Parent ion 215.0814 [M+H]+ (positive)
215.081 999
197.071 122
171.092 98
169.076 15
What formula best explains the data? C12H10N2O2. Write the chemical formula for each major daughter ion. 197.071 C12H9N2O+, 171.092 C11H11N2+. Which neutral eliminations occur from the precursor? H2O (water) to 197.071; CO2 (carbon dioxide) to 171.092. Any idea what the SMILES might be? Nc1c(C(=O)O)ccnc1-c1ccccc1. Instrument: Orbitrap ID-X. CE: NCE 20.
